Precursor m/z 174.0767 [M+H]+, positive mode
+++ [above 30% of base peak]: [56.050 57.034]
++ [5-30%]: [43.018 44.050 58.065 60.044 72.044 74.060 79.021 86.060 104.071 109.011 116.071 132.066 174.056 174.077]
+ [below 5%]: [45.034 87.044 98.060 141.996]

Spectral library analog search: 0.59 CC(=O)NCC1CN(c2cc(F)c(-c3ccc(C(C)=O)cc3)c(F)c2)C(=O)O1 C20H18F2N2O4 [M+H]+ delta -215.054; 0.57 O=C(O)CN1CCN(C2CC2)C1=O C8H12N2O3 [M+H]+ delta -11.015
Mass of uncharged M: 173.0688
Formula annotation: C7H11NO4
Key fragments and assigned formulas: 132.066 C5H10NO3+; 57.034 C3H5O+; 56.050 C3H6N+; 44.050 C2H6N+; 43.018 C2H3O+
Title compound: 2-[(1-acetylazetidin-3-yl)oxy]acetic acid
Tentative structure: CC(=O)N1CC(OCC(=O)O)C1
Instrument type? Orbitrap ID-X
Which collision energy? NCE 30
